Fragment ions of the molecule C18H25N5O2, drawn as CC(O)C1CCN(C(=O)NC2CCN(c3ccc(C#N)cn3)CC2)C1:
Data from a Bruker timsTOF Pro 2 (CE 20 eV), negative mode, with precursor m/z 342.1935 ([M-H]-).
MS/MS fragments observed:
#M/Z | height | assignment
112.079 | 0.07 | 
114.093 | 0.14 | C6H12NO-
227.095 | 1.00 | C12H11N4O-
342.193 | 0.64 | C18H24N5O2-
Collision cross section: 188.6
